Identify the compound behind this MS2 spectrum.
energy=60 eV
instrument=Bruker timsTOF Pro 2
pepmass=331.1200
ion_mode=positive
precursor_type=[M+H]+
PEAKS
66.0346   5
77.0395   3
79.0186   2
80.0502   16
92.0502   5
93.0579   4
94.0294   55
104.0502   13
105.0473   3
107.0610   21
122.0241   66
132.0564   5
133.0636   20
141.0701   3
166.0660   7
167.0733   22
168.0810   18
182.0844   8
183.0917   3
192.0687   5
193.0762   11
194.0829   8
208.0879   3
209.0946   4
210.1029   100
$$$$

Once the [M+H]+ adduct is accounted for, M = 331.1200 - 1.0073 = 330.1127 Da.
Elemental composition C19H14N4O2 (+3.2 ppm, RDBE 15), picked from 65 formulas within 10 ppm.
How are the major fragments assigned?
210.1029 C13H12N3+, loss of C6H3NO2
194.0829 C13H10N2+, loss of C6H5N2O2
193.0762 C13H9N2+, loss of C6H6N2O2
192.0687 C13H8N2+, loss of C6H7N2O2
132.0564 C7H6N3+, loss of C12H9NO2
122.0241 C6H4NO2+, loss of C13H11N3
94.0294 C5H4NO+, loss of C14H11N3O
80.0502 C5H6N+, loss of C14H9N3O2
66.0346 C4H4N+, loss of C15H11N3O2
Substructures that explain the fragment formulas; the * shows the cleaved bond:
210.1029 *Nc1nc2ccccc2n1-c1ccccc1
194.0829 *c1nc2ccccc2n1-c1ccccc1
193.0762 *c1nc2ccccc2n1-c1ccccc1
192.0687 *c1nc2ccccc2n1-c1ccccc1
Answer: C19H14N4O2, O=C(Nc1nc2ccccc2n1-c1ccccc1)c1ccc(O)nc1
